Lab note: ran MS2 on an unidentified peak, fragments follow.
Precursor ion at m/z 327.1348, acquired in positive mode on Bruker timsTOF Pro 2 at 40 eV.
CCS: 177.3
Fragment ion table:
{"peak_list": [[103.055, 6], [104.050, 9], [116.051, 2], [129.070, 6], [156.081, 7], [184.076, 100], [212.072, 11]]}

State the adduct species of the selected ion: [M+H]+. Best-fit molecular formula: C18H18N2O4. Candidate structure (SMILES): c1cccc(-c2nc(C(=O)N3CCCC3C(=O)O)c(C3CC3)o2)c1.
